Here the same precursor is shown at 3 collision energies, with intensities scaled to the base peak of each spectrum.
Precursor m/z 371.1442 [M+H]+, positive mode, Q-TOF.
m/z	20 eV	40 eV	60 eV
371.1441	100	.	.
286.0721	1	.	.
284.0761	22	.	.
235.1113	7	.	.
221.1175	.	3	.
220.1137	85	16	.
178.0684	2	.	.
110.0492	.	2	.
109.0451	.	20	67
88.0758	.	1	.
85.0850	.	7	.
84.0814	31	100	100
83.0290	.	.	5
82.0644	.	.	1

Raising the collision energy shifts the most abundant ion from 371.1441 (C17H24FN2O4S+) to 84.0814 (C5H10N+).
{"fragments": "284.0761 C13H15FNO3S+; 220.1137 C13H15FNO+; 109.0451 C7H6F+; 84.0814 C5H10N+", "formula": "C17H23FN2O4S", "smiles": "O=C(Cc1cccc(F)c1)N1CCCC(S(=O)(=O)N2CCOCC2)C1"}
